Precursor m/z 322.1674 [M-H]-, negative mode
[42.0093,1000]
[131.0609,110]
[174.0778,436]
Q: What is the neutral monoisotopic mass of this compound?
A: 323.1746
Q: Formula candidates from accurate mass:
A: C18H21N5O (+0.2 ppm), C15H30FNOS2 (-1.9 ppm), C10H25N7O3S (+2.2 ppm), C13H21F4N5 (+4.2 ppm), C17H25NO5 (+4.3 ppm); 11 CHNOPSFCl formulas within 5 ppm
Q: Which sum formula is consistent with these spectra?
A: C18H21N5O
Q: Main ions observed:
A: 174.0778 C8H8N5-
Q: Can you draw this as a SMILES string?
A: Cc1ccc(-n2nnnc2NCC(O)c2cc(C)cc(C)c2)cc1
Q: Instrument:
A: Orbitrap ID-X
Q: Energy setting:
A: NCE 30
